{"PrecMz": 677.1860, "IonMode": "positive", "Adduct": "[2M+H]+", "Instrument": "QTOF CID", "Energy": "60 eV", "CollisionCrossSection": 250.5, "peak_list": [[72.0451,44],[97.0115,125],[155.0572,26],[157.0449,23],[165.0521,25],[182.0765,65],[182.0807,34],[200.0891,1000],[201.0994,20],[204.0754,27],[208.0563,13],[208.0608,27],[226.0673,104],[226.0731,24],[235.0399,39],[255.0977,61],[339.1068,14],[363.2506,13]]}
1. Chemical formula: C16H16F2N2O2S
2. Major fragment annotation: 226.0673 C11H10F2NO2+, 72.0451 C3H6NO+
3. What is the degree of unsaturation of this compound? 9
4. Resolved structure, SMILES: O=C(NCc1ccsc1)N1CCOC(c2ccc(F)c(F)c2)C1
5. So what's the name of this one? 2-(3,4-difluorophenyl)-N-[(thiophen-3-yl)methyl]morpholine-4-carboxamide
